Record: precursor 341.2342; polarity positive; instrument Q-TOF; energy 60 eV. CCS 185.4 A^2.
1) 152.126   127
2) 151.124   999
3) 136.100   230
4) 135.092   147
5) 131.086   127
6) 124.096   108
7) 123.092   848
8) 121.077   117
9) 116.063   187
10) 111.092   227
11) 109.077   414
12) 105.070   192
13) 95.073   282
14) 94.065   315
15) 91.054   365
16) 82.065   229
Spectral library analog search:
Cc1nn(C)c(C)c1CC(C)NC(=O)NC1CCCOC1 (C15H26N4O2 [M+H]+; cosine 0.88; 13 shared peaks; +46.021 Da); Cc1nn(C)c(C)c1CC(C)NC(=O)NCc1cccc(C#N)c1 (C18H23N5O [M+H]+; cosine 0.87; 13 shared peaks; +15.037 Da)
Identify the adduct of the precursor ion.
[M+H]+
Candidate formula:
C20H28N4O
Product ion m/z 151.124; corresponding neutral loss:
C11H14N2O
Annotated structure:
Cc1ccccc1C1CC1NC(=O)NC(C)Cc1c(C)nn(C)c1C
